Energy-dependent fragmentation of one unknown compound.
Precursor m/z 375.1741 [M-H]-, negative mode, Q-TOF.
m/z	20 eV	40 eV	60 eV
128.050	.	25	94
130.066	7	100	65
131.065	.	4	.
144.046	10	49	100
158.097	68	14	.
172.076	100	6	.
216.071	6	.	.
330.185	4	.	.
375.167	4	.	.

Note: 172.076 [C11H10NO-] is the top peak at low CE, replaced by 144.046 [C9H6NO-] once the energy is high.
1. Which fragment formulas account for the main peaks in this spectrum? 172.076 C11H10NO-, 158.097 C11H12N-, 144.046 C9H6NO-, 130.066 C9H8N-, 128.050 C9H6N-
2. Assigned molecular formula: C23H24N2O3
3. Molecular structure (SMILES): O=C(C1CCCN1C(=O)c1ccccc1O)N1CC2(CCC2)c2ccccc21
4. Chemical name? 2-[2-({1',2'-dihydrospiro[cyclobutane-1,3'-indol]-1'-yl}carbonyl)pyrrolidine-1-carbonyl]phenol
